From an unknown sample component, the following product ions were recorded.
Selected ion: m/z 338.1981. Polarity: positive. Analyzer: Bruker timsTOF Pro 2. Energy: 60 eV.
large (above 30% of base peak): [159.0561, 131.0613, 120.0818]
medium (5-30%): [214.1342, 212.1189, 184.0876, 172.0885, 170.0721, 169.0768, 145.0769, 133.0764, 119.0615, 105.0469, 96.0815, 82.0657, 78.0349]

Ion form [M+H]+; neutral M computed as 338.1981 - 1.0073 = 337.1908.
My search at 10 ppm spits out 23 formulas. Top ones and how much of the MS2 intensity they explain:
C19H23N5O +1.7 ppm, 94%
C16H24FN5O2 -1.7 ppm, 90%
C17H28N3O2P -3.2 ppm, 90%
C18H28ClN3O -3.8 ppm, 69%
C16H27N5OS -8.3 ppm, 84%
Most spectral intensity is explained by C19H23N5O; it sits at +1.7 ppm with RDBE 11.
Product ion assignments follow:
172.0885 C10H10N3+, loss of C9H14N2O
159.0561 C9H7N2O+, loss of C10H17N3
145.0769 C9H9N2+, loss of C10H15N3O
131.0613 C8H7N2+, loss of C11H17N3O
120.0818 C8H10N+, loss of C11H14N4O
105.0469 C6H5N2+, loss of C13H19N3O
78.0349 C5H4N+, loss of C14H20N4O
For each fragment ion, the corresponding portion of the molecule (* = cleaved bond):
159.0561 *Cc1cc(=O)n2ccccc2n1
With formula C19H23N5O, the structure that explains the spectrum is Cc1cc(C)n(CC2CCCN2Cc2cc(=O)n3ccccc3n2)n1.
